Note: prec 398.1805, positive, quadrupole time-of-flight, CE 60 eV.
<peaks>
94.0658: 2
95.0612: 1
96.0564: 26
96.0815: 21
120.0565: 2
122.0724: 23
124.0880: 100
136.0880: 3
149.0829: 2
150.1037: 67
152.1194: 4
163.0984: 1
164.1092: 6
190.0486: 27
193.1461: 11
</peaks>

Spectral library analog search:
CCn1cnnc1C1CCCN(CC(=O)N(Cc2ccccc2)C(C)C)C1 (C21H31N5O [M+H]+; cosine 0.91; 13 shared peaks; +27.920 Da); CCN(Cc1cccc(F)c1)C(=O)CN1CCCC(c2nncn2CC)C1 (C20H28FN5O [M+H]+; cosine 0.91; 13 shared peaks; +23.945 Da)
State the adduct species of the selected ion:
[M+H]+
What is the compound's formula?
C18H22F3N5O2
Best-matching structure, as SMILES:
CCn1cnnc1C1CCCN(CC(=O)Nc2ccc(OC(F)(F)F)cc2)C1
